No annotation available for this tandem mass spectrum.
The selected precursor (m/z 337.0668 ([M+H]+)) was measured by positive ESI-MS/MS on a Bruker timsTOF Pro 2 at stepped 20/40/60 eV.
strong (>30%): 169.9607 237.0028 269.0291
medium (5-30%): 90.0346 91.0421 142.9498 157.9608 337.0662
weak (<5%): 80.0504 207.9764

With [M+H]+ as the ion type, we get M = 337.0668 - 1.0073 = 336.0595.
Allowing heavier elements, C14H17BrN4O fits at +2.8 ppm (RDBE 8).
Taking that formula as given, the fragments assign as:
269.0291 C11H14BrN2O+, loss of C3H4N2
237.0028 C10H10BrN2+, loss of C4H8N2O
169.9607 C6H5BrN+, loss of C8H13N3O
157.9608 C5H5BrN+, loss of C9H13N3O
91.0421 C6H5N+, loss of C8H13BrN3O
90.0346 C6H4N+, loss of C8H14BrN3O
80.0504 C5H6N+, loss of C9H12BrN3O
Compound: 5-bromo-2-{[(4R)-2-(1H-imidazol-2-yl)-4-methoxypyrrolidin-1-yl]methyl}pyridine. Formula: C14H17BrN4O. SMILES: C1C(OC)CN(Cc2ccc(Br)cn2)C1c1ncc[nH]1.
